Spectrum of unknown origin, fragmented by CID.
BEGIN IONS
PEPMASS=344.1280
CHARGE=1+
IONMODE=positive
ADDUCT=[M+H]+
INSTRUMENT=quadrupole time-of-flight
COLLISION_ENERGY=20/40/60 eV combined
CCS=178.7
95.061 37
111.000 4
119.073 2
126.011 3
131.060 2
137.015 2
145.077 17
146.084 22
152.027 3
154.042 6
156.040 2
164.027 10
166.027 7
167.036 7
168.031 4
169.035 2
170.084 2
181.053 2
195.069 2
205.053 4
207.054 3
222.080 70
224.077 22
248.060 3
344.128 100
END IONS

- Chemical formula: C17H18ClN5O
- In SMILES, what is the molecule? Cc1nn(-c2ccc(Cl)cc2)c(NC(=O)Cc2cnn(C)c2)c1C
